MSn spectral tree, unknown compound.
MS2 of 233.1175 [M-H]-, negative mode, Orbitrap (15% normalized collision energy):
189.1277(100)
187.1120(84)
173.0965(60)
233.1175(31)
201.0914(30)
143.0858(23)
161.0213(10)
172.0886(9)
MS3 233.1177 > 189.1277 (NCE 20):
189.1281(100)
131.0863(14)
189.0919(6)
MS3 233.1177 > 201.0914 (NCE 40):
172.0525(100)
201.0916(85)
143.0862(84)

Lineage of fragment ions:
C14H17O3- -(CO2)-> C13H17O-
C14H17O3- -(CH4O)-> C13H13O2-
Question: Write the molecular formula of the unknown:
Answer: C14H18O3
Question: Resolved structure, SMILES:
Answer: c1(C)cc(C2(C(=O)O)CCOCC2)ccc1C
Question: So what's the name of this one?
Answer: 4-(3,4-dimethylphenyl)oxane-4-carboxylic acid
